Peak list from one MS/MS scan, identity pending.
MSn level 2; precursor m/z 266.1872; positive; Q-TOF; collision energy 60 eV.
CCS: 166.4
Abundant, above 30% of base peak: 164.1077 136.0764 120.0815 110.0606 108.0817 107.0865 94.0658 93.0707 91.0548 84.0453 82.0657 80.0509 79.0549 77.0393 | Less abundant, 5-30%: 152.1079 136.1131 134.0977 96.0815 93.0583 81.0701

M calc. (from [M+H]+): 266.1872 - 1.0073 = 265.1799 Da
Only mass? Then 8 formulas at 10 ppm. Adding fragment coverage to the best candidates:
C7H23N9S +0.8 ppm, 14%
C11H24FN3O3 -0.9 ppm, 7%
C14H23N3O2 +3.4 ppm, 100%
C9H24ClN7 +6.6 ppm, 10%
C7H20FN9O +9.2 ppm, 56%
Record: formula C14H23N3O2; mass accuracy +3.4 ppm; RDBE 5; chosen by fragment support.
Diagnostic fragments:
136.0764 C8H10NO+, loss of C6H14N2O
108.0817 C7H10N+, loss of C7H14N2O2
94.0658 C6H8N+, loss of C8H16N2O2
91.0548 C7H7+, loss of C7H17N3O2
84.0453 C4H6NO+, loss of C10H18N2O
82.0657 C5H8N+, loss of C9H16N2O2
80.0509 C5H6N+, loss of C9H18N2O2
Here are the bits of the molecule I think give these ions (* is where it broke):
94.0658 *C(*)C1CCNCC1
84.0453 *NC(=O)C1CC1
82.0657 *C1CCNCC1
Record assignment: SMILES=O=C1CCC(NC(=O)C2CC2)C(C2CCNCC2)N1; formula=C14H23N3O2
